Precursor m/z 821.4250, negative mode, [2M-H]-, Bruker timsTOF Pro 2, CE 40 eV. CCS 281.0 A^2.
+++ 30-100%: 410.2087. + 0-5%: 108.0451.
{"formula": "C23H29N3O4", "groups": "amide; phenol; methoxy; tertiary amine; benzene ring; piperidine", "smiles": "COc1cccc(CN(C)C(=O)CN2CCC(C(=O)Nc3ccccc3O)CC2)c1"}
